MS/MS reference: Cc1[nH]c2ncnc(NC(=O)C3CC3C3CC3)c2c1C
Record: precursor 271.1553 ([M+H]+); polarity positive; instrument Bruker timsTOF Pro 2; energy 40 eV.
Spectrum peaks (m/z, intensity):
m/e  Rel. Int.  Ion
163.0981  100  C8H11N4+
146.0718  46  C8H8N3+
81.0705  8  C6H9+
79.0548  7  C6H7+
119.0608  5
189.0776  4  C9H9N4O+
136.0874  3
